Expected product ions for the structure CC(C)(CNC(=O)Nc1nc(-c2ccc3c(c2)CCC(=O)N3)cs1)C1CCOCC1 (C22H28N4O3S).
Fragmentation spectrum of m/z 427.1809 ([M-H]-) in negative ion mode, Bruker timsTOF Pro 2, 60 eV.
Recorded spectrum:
156.069 132
171.057 259
183.056 231
184.064 410
189.013 474
190.033 382
216.036 49
217.044 999
Ion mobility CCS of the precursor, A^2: 216.2
